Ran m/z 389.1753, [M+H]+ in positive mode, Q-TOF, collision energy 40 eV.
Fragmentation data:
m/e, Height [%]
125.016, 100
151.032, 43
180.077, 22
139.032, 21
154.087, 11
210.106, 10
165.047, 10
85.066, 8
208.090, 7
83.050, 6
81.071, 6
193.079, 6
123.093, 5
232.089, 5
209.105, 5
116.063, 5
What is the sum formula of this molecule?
C20H25ClN4O2
2D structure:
CC1(Cc2ccccc2Cl)CCCN1C(=O)c1cn(C2CCOCC2)nn1
Compound:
4-{2-[(2-chlorophenyl)methyl]-2-methylpyrrolidine-1-carbonyl}-1-(oxan-4-yl)-1H-1,2,3-triazole
